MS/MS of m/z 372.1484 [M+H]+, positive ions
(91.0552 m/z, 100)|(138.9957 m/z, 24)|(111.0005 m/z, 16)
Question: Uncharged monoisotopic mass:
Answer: 371.1401
Question: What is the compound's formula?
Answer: C20H22ClN3O2
Question: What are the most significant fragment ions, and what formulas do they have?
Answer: 138.9957 C7H4ClO+; 111.0005 C6H4Cl+; 91.0552 C7H7+
Question: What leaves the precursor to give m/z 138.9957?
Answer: C13H19N3O
Question: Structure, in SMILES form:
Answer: C1CN(Cc2ccccc2)CC1NC(=O)CNC(=O)c1cccc(Cl)c1
Question: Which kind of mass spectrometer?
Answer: Bruker timsTOF Pro 2
Question: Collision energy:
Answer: 60 eV
Question: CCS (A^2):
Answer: 193.4
